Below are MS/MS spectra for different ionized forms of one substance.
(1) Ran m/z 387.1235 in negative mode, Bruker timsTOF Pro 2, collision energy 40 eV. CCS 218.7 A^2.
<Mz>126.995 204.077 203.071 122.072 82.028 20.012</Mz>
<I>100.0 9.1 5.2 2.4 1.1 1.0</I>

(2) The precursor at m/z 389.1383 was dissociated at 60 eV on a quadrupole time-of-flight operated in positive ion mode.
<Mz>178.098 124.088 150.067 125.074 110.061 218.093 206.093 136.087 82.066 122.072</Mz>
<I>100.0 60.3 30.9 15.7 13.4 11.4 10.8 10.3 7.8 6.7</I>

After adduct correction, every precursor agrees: 388.1308 from 387.1235 as [M-H]-, 388.1310 from 389.1383 as [M+H]+.
FORMULA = C19H21ClN4O3
FRAGMENTS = from the [M-H]- precursor, 204.077 C10H10N3O2-, 126.995 C6H4ClO-
SMILES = C(C)c1ncc(NC(=O)C2CC(=O)N(CCOc3ccccc3Cl)C2)cn1
